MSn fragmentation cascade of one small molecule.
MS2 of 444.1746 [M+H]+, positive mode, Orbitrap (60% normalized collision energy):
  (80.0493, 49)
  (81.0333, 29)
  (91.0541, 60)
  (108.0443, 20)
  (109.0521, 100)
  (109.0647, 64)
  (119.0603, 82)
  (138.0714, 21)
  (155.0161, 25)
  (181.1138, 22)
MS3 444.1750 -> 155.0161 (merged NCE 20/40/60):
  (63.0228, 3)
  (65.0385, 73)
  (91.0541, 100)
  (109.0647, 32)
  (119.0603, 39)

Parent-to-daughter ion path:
C23H27FN3O3S+ -(C16H20FN3O)-> C7H7O2S+
{"formula": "C23H26FN3O3S", "smiles": "Cc1ccc(S(=O)(=O)NCC(c2ccco2)N2CCN(c3ccccc3F)CC2)cc1"}
